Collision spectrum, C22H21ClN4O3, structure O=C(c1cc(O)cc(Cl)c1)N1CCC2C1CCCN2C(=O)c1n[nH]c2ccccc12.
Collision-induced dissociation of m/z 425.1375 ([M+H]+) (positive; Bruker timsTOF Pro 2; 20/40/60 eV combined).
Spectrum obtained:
90.0337:7 98.9998:3 110.0967:58 117.0453:7 126.9948:10 145.0403:100 154.9903:27 254.1290:11 281.1048:22 425.1379:54
Ion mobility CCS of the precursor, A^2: 206.3
